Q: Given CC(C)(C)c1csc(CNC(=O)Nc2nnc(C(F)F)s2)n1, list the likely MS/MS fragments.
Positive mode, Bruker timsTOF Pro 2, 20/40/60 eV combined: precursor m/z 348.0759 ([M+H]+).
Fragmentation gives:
- +++ (over 30%): 154.070,197.075
- ++ (5 to 30%): 99.027,113.043,177.989,348.077
- + (up to 5%): 93.071,114.050,127.059,139.046,152.010,171.096
